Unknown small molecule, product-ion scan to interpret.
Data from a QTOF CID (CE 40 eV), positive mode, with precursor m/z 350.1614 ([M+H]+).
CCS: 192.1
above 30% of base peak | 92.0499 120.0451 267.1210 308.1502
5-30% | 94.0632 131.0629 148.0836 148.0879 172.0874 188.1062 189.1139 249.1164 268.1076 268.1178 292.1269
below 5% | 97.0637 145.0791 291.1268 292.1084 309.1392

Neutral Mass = 349.1539
Precursor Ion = C19H20N5O2+
Formula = C19H19N5O2
Rdbe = 13
Smiles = CC(=O)Nc1cc(C)nn1-c1ccc(NC(=O)c2cccnc2C)cc1
Name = N-[4-(5-acetamido-3-methyl-1H-pyrazol-1-yl)phenyl]-2-methylpyridine-3-carboxamide
